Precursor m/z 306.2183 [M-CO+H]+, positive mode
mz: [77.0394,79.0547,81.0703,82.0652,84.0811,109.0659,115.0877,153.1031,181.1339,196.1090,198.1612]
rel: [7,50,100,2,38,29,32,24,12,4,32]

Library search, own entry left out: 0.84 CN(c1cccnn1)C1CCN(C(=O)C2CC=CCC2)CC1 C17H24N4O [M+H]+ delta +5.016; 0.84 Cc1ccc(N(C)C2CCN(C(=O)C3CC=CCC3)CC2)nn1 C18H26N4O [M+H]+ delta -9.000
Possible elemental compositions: C18H27N3O3 (+2.1 ppm), C15H28F5NO (-9.5 ppm), C23H27NO (-10.0 ppm); 18 CHNOPSFCl formulas within 10 ppm
Elemental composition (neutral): C18H27N3O3
Formula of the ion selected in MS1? C17H28N3O2+
Candidate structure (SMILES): CCC1CN(C(C)=O)CCC1NCc1ccc(OCC(N)=O)cc1
Which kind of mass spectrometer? Bruker timsTOF Pro 2
Collision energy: 40 eV
Collision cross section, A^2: 174.0
